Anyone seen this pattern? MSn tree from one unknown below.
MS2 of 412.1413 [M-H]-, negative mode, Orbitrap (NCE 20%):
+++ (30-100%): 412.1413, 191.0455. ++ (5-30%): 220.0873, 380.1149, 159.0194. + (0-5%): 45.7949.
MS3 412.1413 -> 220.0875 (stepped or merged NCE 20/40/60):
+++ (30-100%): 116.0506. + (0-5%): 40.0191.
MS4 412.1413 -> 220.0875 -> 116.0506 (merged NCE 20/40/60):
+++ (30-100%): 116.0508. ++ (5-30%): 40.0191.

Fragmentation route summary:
C23H18N5O3- -(C9H8N2O3)-> C14H10N3- -(C6H4N2)-> C8H6N-
formula: C23H19N5O3
smiles: COC(=O)Nc1ccc(NC(=O)c2cn(-c3ccccc3)nc2-c2cccnc2)cc1
